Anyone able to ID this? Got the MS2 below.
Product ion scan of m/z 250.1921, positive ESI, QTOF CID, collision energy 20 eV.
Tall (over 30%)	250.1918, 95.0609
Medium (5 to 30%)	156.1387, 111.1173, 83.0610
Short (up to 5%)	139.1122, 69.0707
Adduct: [M+H]+
Formula: C14H23N3O
Smiles: N(Cc1c[nH]nc1C)C(=O)C1CCCC1CCC
